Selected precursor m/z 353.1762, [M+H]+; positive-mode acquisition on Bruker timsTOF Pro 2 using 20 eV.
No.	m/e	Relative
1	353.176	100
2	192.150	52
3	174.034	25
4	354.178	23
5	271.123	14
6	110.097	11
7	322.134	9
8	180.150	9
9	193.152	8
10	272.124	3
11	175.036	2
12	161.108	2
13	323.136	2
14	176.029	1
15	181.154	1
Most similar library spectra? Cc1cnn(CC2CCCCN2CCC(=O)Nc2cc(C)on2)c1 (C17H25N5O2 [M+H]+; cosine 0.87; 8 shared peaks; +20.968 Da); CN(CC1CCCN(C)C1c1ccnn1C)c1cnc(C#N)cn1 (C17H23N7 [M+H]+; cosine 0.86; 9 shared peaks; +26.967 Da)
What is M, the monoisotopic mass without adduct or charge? 352.1681
Proposed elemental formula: C15H24N6O2S
Observed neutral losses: CH5N (methylamine) to 322.134
Any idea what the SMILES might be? CN1CCCC(CN(C)S(=O)(=O)c2c[nH]cn2)C1c1ccnn1C
